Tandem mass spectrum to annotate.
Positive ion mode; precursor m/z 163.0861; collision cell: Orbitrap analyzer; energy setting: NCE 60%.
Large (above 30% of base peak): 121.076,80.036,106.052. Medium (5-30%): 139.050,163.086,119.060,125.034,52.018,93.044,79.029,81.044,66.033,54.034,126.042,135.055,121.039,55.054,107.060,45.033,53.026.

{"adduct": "[M+H-H2O]+", "neutral_mass": "180.0899", "precursor_ion": "C9H11N2O+", "formula": "C9H12N2O2", "groups": "carboxylic acid; imidazole", "smiles": "OC(=O)c1cnc2n1C(C)CCC2"}
